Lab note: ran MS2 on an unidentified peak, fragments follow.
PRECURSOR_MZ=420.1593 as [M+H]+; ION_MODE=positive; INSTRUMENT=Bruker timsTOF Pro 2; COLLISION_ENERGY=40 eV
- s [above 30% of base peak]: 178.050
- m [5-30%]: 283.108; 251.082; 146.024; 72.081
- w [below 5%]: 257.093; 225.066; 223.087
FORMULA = C20H25N3O5S
SMILES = CCN(CC)S(=O)(=O)c1ccc(C)c(NC(=O)c2ccc(NC(=O)OC)cc2)c1
